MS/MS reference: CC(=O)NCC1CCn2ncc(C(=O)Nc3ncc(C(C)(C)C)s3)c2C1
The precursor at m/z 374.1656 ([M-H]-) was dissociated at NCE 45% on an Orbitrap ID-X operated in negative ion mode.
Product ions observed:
#M/Z	Intensity	label
58.0294	26	C2H4NO-
72.0450	38	C3H6NO-
97.9939	65	C3H2N2S-
133.0766	55	C8H9N2-
155.0643	100	C7H11N2S-
192.1136	32	C10H14N3O-
260.1148	31
374.1656	37	C18H24N5O2S-
